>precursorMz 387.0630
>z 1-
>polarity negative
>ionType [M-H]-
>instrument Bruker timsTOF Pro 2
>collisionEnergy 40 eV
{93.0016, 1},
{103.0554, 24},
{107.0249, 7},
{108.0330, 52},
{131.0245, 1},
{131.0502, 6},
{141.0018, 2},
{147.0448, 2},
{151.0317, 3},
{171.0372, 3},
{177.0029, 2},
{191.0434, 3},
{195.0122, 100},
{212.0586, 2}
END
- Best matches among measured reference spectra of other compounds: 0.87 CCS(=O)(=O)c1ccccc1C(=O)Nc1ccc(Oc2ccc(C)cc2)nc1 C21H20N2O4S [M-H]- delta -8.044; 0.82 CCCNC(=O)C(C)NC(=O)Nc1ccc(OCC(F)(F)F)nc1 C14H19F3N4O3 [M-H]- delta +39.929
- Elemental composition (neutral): C16H15F3N2O4S
- Canonical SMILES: CCS(=O)(=O)c1ccccc1C(=O)Nc1ccc(OCC(F)(F)F)nc1
